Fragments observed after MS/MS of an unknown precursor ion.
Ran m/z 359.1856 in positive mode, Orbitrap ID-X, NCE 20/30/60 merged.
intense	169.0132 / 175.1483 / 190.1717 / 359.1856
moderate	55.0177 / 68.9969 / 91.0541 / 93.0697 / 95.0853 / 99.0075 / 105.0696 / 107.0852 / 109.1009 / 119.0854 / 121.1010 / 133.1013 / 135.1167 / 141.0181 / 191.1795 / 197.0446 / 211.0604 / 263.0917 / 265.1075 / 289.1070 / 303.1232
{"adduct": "[M+H-H2O]+", "neutral_mass": "376.1886", "fragments": "190.1717 C14H22+; 175.1483 C13H19+; 169.0132 C7H5O5+", "formula": "C21H28O6", "rdbe": "8", "smiles": "CC12CCC3C(C)(C)C(O)CCC3(C)C1Cc1c(oc(C(=O)O)cc1=O)O2"}
